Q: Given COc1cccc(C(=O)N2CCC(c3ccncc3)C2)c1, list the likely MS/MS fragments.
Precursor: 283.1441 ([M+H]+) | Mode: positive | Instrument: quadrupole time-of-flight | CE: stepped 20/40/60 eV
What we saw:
s [over 30%]:
120.0816, 135.0447, 283.1453
m [5 to 30%]:
77.0396, 92.0263, 104.0499, 107.0498, 117.0579, 118.0653, 132.0815
w [up to 5%]:
79.0553, 91.0549, 93.0581, 106.0656, 119.0730, 152.0722, 254.1183
